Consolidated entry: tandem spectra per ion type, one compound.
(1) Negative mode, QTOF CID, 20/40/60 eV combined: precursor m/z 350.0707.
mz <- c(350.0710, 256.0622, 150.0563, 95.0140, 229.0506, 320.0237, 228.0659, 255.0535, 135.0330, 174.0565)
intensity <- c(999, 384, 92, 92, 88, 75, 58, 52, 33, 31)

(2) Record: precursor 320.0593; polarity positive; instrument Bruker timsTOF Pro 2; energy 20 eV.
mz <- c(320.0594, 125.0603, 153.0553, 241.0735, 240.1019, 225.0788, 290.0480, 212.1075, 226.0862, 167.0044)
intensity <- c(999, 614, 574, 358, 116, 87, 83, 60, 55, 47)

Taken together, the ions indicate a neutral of 351.0780 from 350.0707 as [M-H]-, 351.0782 from 320.0593 as [M+H-CH3OH]+.
- Neutral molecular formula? C16H17NO6S
- Which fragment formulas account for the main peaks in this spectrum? from the [M-H]- precursor, 320.0237 C14H10NO6S-, 150.0563 C8H8NO2-, 135.0330 C7H5NO2-
- SMILES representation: COC(=O)c1cccc(NS(=O)(=O)c2cc(OC)ccc2OC)c1
